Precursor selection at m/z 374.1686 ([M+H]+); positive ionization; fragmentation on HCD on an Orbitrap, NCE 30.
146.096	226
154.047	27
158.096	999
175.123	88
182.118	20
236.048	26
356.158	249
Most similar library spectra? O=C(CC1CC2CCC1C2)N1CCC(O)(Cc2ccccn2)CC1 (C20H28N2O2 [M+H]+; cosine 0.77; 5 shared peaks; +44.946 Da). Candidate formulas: C17H22F3N3O3 (0.0 ppm), C20H24FN3OS (-2.9 ppm), C14H23N5O7 (+4.2 ppm); 41 CHNOPSFCl formulas within 5 ppm. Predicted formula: C17H22F3N3O3. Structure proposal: C1CC(O)(Cc2ccccn2)CCN1C(=O)C(C)(C)NC(=O)C(F)(F)F.
